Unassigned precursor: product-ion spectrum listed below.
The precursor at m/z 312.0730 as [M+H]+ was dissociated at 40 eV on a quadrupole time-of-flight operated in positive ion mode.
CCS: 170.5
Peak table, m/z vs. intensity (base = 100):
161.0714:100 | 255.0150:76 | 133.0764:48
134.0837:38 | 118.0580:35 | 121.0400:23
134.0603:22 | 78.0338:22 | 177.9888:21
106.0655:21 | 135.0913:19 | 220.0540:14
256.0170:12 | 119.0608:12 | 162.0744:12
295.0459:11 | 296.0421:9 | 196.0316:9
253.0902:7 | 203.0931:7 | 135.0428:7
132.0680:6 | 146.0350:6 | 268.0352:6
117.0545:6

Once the [M+H]+ adduct is accounted for, M = 312.0730 - 1.0073 = 311.0657 Da.
For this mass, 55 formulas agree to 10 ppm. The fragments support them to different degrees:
C14H15ClFN3S -0.6 ppm, 83%
C12H11F2N5OS +1.6 ppm, 88%
C9H9F4N5O3 +5.1 ppm, 81%
Under C12H11F2N5OS, m/z 135.0428 reads as C6H5N3O+; under C14H15ClFN3S it has no valid formula.
The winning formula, C12H11F2N5OS, shows a +1.6 ppm deviation and RDBE 9.
Here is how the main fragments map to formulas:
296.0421 C11H8F2N5OS+, loss of CH4
295.0459 C12H9F2N4OS+, loss of ammonia (H3N)
255.0150 C9H5F2N4OS+, loss of C3H7N
177.9888 C4H2F2N3OS+, loss of C8H10N2
161.0714 C9H9N2O+, loss of C3H3F2N3S
135.0913 C8H11N2+, loss of C4HF2N3OS
133.0764 C8H9N2+, loss of C4H3F2N3OS
121.0400 C6H5N2O+, loss of C6H7F2N3S
78.0338 C5H4N+, loss of C7H8F2N4OS
Possible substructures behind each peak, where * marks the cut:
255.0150 *c1ccc(C(=O)Nc2nnc(C(F)F)s2)cn1
177.9888 *C(=O)Nc1nnc(C(F)F)s1
161.0714 *C(=O)c1ccc(NC2CC2)nc1
135.0913 *c1ccc(NC2CC2)nc1
The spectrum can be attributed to 6-(cyclopropylamino)-N-[5-(difluoromethyl)-1,3,4-thiadiazol-2-yl]pyridine-3-carboxamide, C12H11F2N5OS, c1nc(NC2CC2)ccc1C(=O)Nc1nnc(C(F)F)s1.
